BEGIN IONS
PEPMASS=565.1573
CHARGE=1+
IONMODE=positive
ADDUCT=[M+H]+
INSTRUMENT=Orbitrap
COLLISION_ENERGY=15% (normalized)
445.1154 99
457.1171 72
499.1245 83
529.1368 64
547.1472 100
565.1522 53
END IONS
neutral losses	H2O (water) to 547.1472; H4O2 (two waters) to 529.1368
formula	C26H28O14
np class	Shikimates and Phenylpropanoids / Flavonoids / Flavones
smiles	c1(-c2ccc(O)cc2)cc(=O)c2c(O)c(C3OC(CO)C(O)C(O)C3O)c(O)c(C3OCC(O)C(O)C3O)c2o1
name	Schaftoside
